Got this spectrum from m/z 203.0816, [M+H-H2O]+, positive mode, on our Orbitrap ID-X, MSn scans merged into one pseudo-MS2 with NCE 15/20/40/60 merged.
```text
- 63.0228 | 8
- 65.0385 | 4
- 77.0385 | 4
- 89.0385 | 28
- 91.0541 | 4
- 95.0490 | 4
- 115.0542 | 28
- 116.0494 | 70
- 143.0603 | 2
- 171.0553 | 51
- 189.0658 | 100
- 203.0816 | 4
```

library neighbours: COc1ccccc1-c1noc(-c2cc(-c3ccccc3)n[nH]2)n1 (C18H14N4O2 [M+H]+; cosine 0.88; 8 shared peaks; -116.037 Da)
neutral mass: 220.0848
formula: C11H12N2O3
fragments: 189.0658 C10H9N2O2+; 171.0553 C10H7N2O+; 95.0490 C6H7O+; 89.0385 C7H5+; 77.0385 C6H5+
groups: carboxylic acid, urea, benzene ring
smiles: O=C(Nc1cccc(C(=O)O)c1)NC1CC1
